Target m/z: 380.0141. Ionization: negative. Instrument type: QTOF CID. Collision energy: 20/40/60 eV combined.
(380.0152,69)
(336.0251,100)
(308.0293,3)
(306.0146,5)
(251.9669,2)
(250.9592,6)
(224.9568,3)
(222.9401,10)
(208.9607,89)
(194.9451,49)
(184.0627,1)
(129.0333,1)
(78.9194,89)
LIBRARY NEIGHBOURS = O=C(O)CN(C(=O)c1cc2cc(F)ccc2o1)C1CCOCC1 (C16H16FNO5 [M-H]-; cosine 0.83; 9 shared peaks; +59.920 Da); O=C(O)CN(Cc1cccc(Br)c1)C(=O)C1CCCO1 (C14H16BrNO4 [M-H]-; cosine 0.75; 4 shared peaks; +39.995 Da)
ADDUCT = [M-H]-
FORMULA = C16H16BrNO5
DIAGNOSTIC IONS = 78.9194 = bromide
RDBE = 9
SMILES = O=C(O)CN(C(=O)c1cc2cc(Br)ccc2o1)C1CCOCC1
